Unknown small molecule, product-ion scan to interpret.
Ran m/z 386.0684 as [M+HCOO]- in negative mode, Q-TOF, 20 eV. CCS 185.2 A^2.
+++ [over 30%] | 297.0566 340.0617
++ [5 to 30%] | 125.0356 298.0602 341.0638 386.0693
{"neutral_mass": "341.0698", "precursor_ion": "C16H18Cl2N3O4-", "formula": "C15H17Cl2N3O2", "rdbe": "8", "smiles": "CC1c2cc(Cl)c(Cl)cc2CCN1C(=O)C1(NC(N)=O)CC1", "name": "[1-(6,7-dichloro-1-methyl-1,2,3,4-tetrahydroisoquinoline-2-carbonyl)cyclopropyl]urea"}
